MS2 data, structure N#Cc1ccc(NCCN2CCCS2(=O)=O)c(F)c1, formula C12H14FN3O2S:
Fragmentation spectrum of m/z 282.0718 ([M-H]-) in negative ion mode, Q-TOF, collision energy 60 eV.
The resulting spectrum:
        m/z intensità % assegnazione
    63.9625          59        O2S-
    64.9706         100       HO2S-
    74.0034           4
    88.0190           2      C6H2N-
    91.9812          86    CH2NO2S-
   100.0182           4      C7H2N-
   115.0306           9     C7H3N2-
   115.0385           3
   120.0128          20   C3H6NO2S-
   120.0216           3
   135.0357          23    C7H4FN2-
Collision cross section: 159.6
